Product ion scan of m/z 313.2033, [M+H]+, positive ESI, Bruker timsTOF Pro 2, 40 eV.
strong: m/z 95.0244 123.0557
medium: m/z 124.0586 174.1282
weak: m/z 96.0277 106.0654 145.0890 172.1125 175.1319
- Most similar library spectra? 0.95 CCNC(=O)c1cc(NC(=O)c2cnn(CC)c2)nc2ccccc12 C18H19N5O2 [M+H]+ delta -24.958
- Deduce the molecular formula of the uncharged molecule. C18H24N4O
- Fragment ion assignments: 174.1282 C12H16N+; 145.0890 C10H11N+; 123.0557 C6H7N2O+; 95.0244 C4H3N2O+
- Structure, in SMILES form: CCn1cc(C(=O)NCC2CCN(c3ccccc3)CC2)cn1
